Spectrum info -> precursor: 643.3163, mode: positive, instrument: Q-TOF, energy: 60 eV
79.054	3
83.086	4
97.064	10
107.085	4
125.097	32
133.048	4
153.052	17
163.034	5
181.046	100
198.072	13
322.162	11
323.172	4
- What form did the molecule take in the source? [2M+H]+
- Molecular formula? C18H21F2NO2
- Formula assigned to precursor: C36H43F4N2O4+
- Inferred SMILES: CC1(C)C(NC(=O)C2CC2c2cccc(F)c2F)C2CCOC21
- Identify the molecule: 2-(2,3-difluorophenyl)-N-{7,7-dimethyl-2-oxabicyclo[3.2.0]heptan-6-yl}cyclopropane-1-carboxamide
